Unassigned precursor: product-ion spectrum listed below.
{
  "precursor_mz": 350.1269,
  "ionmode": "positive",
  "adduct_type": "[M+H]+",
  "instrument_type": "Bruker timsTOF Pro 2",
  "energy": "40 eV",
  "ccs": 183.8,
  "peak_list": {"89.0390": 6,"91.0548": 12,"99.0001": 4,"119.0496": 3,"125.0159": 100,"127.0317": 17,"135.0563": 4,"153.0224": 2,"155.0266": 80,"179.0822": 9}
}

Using [M+H]+, the arithmetic 350.1269 - 1.0073 gives 349.1196 Da for M.
80 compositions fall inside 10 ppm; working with C17H20ClN3O3 (+0.9 ppm; RDBE 9).
Peak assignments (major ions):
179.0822 C9H11N2O2+, loss of C8H10ClNO
155.0266 C8H8ClO+, loss of C9H13N3O2
127.0317 C7H8Cl+, loss of C10H13N3O3
125.0159 C7H6Cl+, loss of C10H15N3O3; chlorobenzyl
99.0001 C5H4Cl+, loss of C12H17N3O3
91.0548 C7H7+, loss of C10H14ClN3O3; benzyl/tropylium
89.0390 C7H5+, loss of C10H16ClN3O3
Which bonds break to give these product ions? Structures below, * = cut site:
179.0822 *C(=O)c1n[nH]c2c1CC(C)OC2C
155.0266 *Cc1cccc(Cl)c1OC
127.0317 *Cc1cccc(Cl)c1*
125.0159 *Cc1cccc(Cl)c1*
Structure: COc1c(Cl)cccc1CNC(=O)c1n[nH]c2c1CC(C)OC2C (C17H20ClN3O3).
